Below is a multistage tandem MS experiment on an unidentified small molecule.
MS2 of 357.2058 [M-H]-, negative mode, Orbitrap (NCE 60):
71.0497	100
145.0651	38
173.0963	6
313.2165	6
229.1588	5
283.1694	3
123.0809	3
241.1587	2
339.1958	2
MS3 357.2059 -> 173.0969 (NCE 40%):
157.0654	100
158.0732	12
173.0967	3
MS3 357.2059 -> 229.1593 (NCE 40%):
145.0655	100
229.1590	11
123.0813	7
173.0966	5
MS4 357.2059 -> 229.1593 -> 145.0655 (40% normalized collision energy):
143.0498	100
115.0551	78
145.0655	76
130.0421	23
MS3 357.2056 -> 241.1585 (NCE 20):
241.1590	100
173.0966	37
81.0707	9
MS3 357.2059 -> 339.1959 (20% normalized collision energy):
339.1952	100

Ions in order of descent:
C22H29O4- -(C10H16O3)-> C12H13O-
C22H29O4- -(C6H8O3)-> C16H21O- -(C6H12)-> C10H9O-
C22H29O4- -(C5H8O3)-> C17H21O-
C22H29O4- -(H2O)-> C22H27O3-
Q: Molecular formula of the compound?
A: C22H30O4
Q: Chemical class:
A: Lipids and lipid-like molecules > Steroids and steroid derivatives > Androstane steroids
Q: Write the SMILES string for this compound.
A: C1CC(O)(CCC(=O)O)C2(C)CCC3C(C=CC4=CC(=O)CCC43C)C12
Q: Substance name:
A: Canrenoic acid
